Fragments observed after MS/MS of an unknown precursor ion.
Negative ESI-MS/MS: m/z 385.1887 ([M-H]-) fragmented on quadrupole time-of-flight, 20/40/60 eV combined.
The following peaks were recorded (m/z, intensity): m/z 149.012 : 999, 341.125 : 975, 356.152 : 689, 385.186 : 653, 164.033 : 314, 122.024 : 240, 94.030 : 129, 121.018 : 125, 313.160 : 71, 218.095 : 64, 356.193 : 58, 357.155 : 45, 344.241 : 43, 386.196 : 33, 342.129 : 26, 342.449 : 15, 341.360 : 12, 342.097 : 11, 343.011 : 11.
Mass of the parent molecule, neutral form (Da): 386.1954. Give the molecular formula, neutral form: C20H26N4O4. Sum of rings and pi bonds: 10. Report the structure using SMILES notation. c1cc(OCC)c(OC)cc1NC(=O)C1CCC(=O)N(C)C1c1cnn(C)c1.
